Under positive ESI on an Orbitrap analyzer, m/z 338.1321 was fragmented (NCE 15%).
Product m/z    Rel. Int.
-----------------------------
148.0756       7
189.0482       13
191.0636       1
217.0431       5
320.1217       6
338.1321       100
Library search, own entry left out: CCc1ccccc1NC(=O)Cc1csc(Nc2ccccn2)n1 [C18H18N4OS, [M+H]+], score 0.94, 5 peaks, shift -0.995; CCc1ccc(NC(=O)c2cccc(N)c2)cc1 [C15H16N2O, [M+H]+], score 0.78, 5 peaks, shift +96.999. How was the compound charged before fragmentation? [M+H]+. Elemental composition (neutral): C19H19N3OS. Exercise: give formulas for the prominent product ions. 320.1217 C19H18N3S+, 217.0431 C11H9N2OS+, 189.0482 C10H9N2S+, 148.0756 C9H10NO+. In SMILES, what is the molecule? Cc1cccc(NC(=O)Cc2csc(Nc3ccccc3)n2)c1C.
